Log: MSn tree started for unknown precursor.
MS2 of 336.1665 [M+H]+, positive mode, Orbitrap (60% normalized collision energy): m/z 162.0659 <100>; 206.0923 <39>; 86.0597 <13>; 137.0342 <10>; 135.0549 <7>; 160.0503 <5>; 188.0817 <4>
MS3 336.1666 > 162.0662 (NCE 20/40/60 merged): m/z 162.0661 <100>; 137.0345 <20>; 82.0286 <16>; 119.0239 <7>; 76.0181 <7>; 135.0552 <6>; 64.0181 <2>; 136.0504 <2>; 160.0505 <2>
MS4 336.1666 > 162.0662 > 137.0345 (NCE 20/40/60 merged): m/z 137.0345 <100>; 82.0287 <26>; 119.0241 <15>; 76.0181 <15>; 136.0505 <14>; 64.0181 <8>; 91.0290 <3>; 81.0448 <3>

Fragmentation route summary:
C15H22N5O4+ -(C7H14N2O3)-> C8H8N3O+
Proposed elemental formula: C15H21N5O4. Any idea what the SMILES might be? c1cc(NC(=O)N2CCOC(C(N)=O)C2)cnc1N1CCOCC1.
